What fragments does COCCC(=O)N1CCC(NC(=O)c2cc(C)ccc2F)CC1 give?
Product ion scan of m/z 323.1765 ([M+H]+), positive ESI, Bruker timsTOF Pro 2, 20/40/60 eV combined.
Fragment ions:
82.0654 [2]; 83.0295 [6]; 84.0811 [34]; 109.0456 [27]; 137.0406 [100]; 138.0924 [3]; 154.0670 [6]; 170.1179 [6]; 220.1146 [5]; 237.1403 [64]; 291.1507 [23]; 323.1768 [67]
Collision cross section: 177.5
